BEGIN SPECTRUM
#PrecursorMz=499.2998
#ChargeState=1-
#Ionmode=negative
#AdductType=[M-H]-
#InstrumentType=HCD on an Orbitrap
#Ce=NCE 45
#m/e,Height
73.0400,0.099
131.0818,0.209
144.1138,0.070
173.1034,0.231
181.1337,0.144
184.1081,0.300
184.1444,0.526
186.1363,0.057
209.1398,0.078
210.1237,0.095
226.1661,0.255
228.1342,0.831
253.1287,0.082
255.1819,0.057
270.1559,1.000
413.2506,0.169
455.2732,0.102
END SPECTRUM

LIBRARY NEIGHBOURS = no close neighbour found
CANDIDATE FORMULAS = C21H40N8O6 (0.0 ppm), C29H44N2O3S (-0.4 ppm), C25H47ClF2O5 (-1.9 ppm), C23H47Cl2FN4O2 (+2.1 ppm), C19H45FN8O2S2 (-4.0 ppm); 62 CHNOPSFCl formulas within 5 ppm
FORMULA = C21H40N8O6
FRAGMENTS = 455.2732 C19H35N8O5-; 413.2506 C18H33N6O5-; 270.1559 C11H20N5O3-; 186.1363 C7H16N5O-; 144.1138 C6H14N3O-
CLASS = Polypeptides
SMILES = CC(O)C(N)C(=O)NC(CCCCN)C(=O)N1CCCC1C(=O)NC(CCCN=C(N)N)C(=O)O
NAME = Tuftsin
